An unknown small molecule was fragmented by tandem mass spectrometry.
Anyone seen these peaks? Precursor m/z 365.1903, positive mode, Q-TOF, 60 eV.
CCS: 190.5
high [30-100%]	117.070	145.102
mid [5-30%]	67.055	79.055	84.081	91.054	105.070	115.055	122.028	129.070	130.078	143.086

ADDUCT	[M+H]+
NEUTRAL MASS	364.1821
PRECURSOR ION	C19H29N2O3S+
FRAGMENTS	145.102 C11H13+; 117.070 C9H9+; 84.081 C5H10N+
DIAGNOSTIC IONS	91.054 = benzyl/tropylium, 84.081 = tetrahydropyridinium (piperidine type)
FORMULA	C19H28N2O3S
RDBE	7
GROUPS	amide, sulfonamide, benzene ring, piperidine
NAME	N-[1-(ethanesulfonyl)piperidin-4-yl]-2-(5,6,7,8-tetrahydronaphthalen-2-yl)acetamide
SMILES	CCS(=O)(=O)N1CCC(NC(=O)Cc2ccc3c(c2)CCCC3)CC1
